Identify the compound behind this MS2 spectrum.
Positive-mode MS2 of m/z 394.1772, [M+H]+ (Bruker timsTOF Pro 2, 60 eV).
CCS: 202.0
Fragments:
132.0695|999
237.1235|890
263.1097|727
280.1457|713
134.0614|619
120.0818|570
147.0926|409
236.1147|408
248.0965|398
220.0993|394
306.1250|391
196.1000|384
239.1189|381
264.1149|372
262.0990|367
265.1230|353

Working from [M+H]+: M = 394.1772 - 1.0073 = 393.1699 Da.
95 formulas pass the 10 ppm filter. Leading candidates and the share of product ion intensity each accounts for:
C15H23N9O2S +1.0 ppm, 87%
C12H24FN9O3S -1.9 ppm, 86%
C13H25FN7O4P +2.4 ppm, 91%
C22H23N3O4 +2.7 ppm, 100%
C12H21F2N9O4 +3.7 ppm, 96%
Since C22H23N3O4 explains more fragment intensity than any rival, it was chosen (+2.7 ppm, RDBE 13).
Can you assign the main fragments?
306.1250 C18H16N3O2+, loss of C4H8O2
280.1457 C17H18N3O+, loss of C5H6O3
264.1149 C16H14N3O+, loss of C6H10O3
262.0990 C16H12N3O+, loss of C6H12O3
147.0926 C9H11N2+, loss of C13H13NO4
Assign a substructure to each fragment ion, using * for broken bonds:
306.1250 *C(=O)Nc1cc(-c2cccc(OC)c2)nn1-c1ccc(C)cc1
280.1457 *Nc1cc(-c2cccc(OC)c2)nn1-c1ccc(C)cc1
Formula C22H23N3O4 - structure COc1cccc(-c2cc(NC(=O)C3COCCO3)n(-c3ccc(C)cc3)n2)c1.
